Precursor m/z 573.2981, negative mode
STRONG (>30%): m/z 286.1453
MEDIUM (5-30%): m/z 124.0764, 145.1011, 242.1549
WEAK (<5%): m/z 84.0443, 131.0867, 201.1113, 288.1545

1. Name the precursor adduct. [2M-H]-
2. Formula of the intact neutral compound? C17H21NO3
3. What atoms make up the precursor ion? C34H41N2O6-
4. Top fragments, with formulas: 286.1453 C17H20NO3-; 242.1549 C16H20NO-; 124.0764 C7H10NO-
5. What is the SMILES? Cc1ccccc1C1CC(C)N(C(=O)C2(C(=O)O)CC2)C1
6. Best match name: 1-[2-methyl-4-(2-methylphenyl)pyrrolidine-1-carbonyl]cyclopropane-1-carboxylic acid
7. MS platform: Bruker timsTOF Pro 2
8. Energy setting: 20/40/60 eV combined
9. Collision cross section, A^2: 231.1
